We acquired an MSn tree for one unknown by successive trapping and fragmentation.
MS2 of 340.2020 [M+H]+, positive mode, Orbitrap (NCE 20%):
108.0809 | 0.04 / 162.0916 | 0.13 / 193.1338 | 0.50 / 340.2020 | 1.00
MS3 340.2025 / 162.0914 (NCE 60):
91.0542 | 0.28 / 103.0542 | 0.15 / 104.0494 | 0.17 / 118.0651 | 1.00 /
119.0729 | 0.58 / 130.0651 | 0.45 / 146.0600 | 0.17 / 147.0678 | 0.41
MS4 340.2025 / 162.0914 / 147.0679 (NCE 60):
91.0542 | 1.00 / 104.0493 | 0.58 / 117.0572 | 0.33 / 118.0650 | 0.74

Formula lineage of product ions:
C20H26N3O2+, minus C10H14N2O gives C10H12NO+, minus CH3 gives C9H9NO+
FORMULA	C20H25N3O2
CLASS	Organoheterocyclic compounds > Indoles and derivatives > N-alkylindoles
NAME	2-(2,5-dimethyl-1H-pyrrol-1-yl)-N-[3-(5-methoxy-1H-indol-1-yl)propyl]acetamide
SMILES	COc1ccc2c(ccn2CCCNC(=O)Cn2c(C)ccc2C)c1
